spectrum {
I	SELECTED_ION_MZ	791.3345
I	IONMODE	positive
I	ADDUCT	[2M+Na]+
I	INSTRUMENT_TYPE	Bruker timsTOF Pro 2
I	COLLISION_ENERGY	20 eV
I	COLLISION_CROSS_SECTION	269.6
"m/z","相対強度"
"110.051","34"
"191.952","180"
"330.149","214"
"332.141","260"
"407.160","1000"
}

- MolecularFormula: C19H21FN6O2
- PRECURSOR_FORMULA: C38H42F2N12NaO4+
